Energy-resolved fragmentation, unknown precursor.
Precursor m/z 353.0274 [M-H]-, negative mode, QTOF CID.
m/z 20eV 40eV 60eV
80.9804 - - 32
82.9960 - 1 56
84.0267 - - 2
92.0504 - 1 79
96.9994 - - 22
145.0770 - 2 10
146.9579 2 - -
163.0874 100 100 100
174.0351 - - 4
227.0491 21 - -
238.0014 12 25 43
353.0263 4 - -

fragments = 238.0014 C10H8NO2S2-; 227.0491 C9H11N2O3S-; 163.0874 C9H11N2O-; 92.0504 C6H6N-; 82.9960 C4H3S-; 80.9804 C4HS-
formula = C14H14N2O5S2
smiles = NC(=O)CCN(c1ccccc1)S(=O)(=O)c1cc(C(=O)O)cs1
